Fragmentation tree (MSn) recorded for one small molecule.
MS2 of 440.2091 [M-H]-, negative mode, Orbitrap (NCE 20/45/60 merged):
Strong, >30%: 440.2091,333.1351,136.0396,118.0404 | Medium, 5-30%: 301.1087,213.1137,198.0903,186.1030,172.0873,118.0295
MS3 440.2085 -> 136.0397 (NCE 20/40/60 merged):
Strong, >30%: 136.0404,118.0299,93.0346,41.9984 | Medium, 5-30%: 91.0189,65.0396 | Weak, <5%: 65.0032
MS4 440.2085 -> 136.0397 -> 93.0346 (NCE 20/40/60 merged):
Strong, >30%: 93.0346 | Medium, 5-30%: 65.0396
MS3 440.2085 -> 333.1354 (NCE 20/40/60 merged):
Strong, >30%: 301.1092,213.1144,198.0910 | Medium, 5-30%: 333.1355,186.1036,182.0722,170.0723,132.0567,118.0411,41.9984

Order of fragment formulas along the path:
C26H26N5O2- -(C19H20N4)-> C7H6NO2- -(CHNO)-> C6H5O-
C26H26N5O2- -(C7H9N)-> C19H17N4O2-
formula: C26H27N5O2
class: Organoheterocyclic compounds / Piperidines
smiles: COc1ccccc1C(=O)N1CCCC2(C1)Nc1cccnc1N=C2NCc1ccccc1
